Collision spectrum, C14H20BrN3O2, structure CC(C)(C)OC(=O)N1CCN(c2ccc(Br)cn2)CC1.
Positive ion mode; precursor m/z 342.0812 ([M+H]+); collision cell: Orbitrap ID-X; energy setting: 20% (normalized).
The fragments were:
286.019:41[C10H13BrN3O2+] 242.029:100[C9H13BrN3+] 198.987:16[C7H8BrN2+] 57.070:7[C4H9+]
